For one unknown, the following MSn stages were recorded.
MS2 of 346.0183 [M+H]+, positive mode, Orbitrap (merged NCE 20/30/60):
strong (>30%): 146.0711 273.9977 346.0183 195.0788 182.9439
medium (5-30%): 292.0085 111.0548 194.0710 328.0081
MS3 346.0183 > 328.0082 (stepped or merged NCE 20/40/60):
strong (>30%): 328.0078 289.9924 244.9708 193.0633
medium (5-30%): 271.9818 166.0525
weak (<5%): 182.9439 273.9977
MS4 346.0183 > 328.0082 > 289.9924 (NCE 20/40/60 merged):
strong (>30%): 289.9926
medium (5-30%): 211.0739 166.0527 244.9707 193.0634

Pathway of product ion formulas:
C15H13BrN3O2+ -(H2O)-> C15H11BrN3O+ -(C3H2)-> C12H9BrN3O+
1. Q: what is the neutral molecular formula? C15H12BrN3O2
2. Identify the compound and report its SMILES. O=C1CCN(C(=O)c2ccc(Br)cc2)c2cnccc2N1
